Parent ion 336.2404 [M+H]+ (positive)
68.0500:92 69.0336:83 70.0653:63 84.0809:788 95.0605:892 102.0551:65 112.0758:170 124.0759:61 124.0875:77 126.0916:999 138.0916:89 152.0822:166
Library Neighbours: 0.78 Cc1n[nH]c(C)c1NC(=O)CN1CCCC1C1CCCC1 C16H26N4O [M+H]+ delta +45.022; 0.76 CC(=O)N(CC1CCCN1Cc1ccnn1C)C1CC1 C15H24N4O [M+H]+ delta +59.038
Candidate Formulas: C16H34ClN3O2 (-2.5 ppm), C17H29N5O2 (+3.0 ppm), C17H37NOS2 (+4.4 ppm); 10 CHNOPSFCl formulas within 10 ppm
Formula: C17H29N5O2
Fragments: 126.0916 C7H12NO+; 95.0605 C5H7N2+; 84.0809 C5H10N+
Smiles: CC(C)CNC(=O)N1CCCC(C(=O)N(C)CCn2cccn2)C1
Instrument: Bruker timsTOF Pro 2
Collision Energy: 60 eV
Ccs: 177.2
